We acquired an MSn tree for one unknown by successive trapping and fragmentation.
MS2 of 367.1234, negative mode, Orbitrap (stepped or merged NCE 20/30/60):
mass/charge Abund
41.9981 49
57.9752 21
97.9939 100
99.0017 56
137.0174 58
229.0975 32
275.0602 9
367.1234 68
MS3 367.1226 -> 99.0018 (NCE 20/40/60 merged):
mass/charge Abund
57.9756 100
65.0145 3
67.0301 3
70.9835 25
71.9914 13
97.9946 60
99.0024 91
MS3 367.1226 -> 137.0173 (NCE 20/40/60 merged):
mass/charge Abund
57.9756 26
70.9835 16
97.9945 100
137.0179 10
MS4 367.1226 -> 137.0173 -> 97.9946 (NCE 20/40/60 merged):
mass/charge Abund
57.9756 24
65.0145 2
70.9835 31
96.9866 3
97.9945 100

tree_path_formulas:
C19H19N4O2S- -(C13H14N2O2)-> C6H5N2S- -(C3H3)-> C3H2N2S-
adduct	[M-H]-
formula	C19H20N4O2S
smiles	C1(Cc2ccccc2)C(=O)NCCCN1C(=O)Cc1csc2nccn12
